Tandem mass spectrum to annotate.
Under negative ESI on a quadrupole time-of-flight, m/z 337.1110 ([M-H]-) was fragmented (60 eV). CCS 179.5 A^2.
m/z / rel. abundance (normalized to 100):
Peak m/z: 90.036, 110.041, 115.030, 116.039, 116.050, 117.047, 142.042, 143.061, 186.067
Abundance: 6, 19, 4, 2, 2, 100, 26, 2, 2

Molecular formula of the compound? C18H15FN4O2
Candidate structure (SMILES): O=C(NC1CCN(c2ccccc2F)C1=O)c1cccc2cn[nH]c12
